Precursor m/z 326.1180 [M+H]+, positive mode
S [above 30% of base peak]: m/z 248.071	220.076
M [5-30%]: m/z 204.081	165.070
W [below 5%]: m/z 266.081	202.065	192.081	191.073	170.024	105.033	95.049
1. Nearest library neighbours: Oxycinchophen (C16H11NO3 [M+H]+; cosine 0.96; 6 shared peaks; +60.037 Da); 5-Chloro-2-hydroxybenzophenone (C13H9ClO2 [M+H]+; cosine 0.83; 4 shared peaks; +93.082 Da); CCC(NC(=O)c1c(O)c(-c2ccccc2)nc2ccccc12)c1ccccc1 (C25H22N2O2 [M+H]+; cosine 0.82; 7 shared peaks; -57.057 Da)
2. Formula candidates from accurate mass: C6H19Cl2F2N9 (-0.4 ppm), C22H15NO2 (+1.4 ppm), C13H24ClNO4S (-2.3 ppm), C10H19N3O9 (-4.3 ppm); 29 CHNOPSFCl formulas within 5 ppm
3. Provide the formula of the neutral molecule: C22H15NO2
4. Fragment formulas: 248.071 C16H10NO2+; 220.076 C15H10NO+; 204.081 C15H10N+
5. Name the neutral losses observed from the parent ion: C6H6 (benzene) to 248.071
6. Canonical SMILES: O=C(c1ccccc1)c1c(-c2ccccc2)[nH]c2ccccc2c1=O
7. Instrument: Orbitrap ID-X
8. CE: NCE 60
